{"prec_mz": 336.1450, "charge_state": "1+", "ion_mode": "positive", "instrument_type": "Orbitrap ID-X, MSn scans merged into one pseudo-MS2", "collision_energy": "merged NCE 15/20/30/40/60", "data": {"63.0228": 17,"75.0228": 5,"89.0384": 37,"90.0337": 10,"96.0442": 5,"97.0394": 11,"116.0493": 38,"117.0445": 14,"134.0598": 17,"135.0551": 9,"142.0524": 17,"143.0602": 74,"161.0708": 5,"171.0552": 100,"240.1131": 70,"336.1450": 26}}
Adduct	[M+H]+
Formula	C18H17N5O2
Smiles	O=C(c1cccc(-n2cccn2)c1)N1CCC(Oc2ncccn2)C1
